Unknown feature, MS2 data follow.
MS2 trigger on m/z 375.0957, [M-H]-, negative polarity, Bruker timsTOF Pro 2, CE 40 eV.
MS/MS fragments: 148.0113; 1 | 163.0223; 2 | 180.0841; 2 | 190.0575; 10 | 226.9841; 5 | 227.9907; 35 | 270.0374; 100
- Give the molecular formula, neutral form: C17H20N4O2S2
- Proposed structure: C(CC)n1c(SCCc2ccncc2)nc2cc(S(N)(=O)=O)ccc21
